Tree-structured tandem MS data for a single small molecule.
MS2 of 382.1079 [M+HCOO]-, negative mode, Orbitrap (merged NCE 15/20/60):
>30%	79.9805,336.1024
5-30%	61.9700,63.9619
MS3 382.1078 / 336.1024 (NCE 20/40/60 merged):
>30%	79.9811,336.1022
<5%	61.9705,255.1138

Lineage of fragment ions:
C16H20N3O6S-, minus CH2O2 gives C15H18N3O4S-
Formula	C15H19N3O4S
Smiles	C1(S(N)(=O)=O)CCN(C(=O)c2ccc(C(=O)NC3CC3)cc2)C1
